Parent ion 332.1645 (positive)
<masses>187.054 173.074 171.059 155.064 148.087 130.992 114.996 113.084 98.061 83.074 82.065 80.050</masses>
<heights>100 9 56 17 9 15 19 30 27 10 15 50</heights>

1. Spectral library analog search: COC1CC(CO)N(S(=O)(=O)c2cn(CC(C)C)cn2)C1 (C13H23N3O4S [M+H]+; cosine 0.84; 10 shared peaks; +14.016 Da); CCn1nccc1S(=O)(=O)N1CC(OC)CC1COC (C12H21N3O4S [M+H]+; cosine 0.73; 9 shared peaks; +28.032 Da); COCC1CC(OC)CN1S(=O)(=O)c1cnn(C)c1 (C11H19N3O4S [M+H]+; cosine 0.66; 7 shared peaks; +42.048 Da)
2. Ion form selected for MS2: [M+H]+
3. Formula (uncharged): C14H25N3O4S
4. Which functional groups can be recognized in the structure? methoxy, sulfonamide, pyrrolidine, imidazole
5. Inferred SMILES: COCC1CC(OC)CN1S(=O)(=O)c1cn(CC(C)C)cn1
6. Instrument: Bruker timsTOF Pro 2
7. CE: 40 eV
8. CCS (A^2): 175.2
